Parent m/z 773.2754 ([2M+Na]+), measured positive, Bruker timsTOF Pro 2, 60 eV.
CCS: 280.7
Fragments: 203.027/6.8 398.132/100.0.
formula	C19H22FN3O2S
rdbe	10
